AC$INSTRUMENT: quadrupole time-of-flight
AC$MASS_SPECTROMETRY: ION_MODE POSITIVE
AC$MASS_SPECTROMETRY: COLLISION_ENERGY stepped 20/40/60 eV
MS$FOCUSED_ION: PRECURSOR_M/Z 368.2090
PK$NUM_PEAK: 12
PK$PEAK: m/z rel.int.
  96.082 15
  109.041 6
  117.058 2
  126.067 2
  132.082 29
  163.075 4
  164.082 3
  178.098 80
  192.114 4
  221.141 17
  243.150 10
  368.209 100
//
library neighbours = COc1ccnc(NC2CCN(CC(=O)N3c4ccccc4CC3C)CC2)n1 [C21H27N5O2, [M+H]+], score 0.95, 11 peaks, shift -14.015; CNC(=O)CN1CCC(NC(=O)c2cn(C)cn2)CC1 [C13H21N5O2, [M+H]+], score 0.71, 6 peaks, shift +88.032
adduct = [M+H]+
neutral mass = 367.2008
formula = C20H25N5O2
fragments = 243.150 C15H19N2O+, 221.141 C11H17N4O+, 178.098 C9H12N3O+, 132.082 C9H10N+, 96.082 C6H10N+
smiles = COc1ccnc(NC2CCN(CC(=O)N3CCc4ccccc43)CC2)n1
